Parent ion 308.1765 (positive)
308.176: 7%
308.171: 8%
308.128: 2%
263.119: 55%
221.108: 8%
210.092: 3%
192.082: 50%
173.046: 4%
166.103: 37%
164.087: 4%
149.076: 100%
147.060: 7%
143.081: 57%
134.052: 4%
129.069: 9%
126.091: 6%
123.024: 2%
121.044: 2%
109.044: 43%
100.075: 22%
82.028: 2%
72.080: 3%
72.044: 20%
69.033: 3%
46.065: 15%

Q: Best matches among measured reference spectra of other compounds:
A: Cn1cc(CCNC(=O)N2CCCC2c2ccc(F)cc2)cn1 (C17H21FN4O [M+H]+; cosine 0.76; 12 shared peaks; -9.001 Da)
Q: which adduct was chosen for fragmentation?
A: [M+H]+
Q: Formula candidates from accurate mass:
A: C16H22FN3O2 (-1.2 ppm), C11H23ClFN7 (+1.5 ppm), C18H26ClNO (-3.5 ppm); 10 CHNOPSFCl formulas within 5 ppm
Q: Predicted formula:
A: C16H22FN3O2
Q: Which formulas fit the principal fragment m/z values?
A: 263.119 C14H16FN2O2+, 149.076 C10H10F+, 143.081 C6H11N2O2+
Q: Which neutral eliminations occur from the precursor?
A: C2H7N (dimethylamine or ethylamine) to 263.119
Q: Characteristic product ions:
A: 109.044 = fluorobenzyl
Q: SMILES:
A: CN(C)C(=O)CCNC(=O)N1CCCC1c1cccc(F)c1
Q: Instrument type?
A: Orbitrap ID-X
Q: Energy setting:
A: NCE 20/30/60 merged
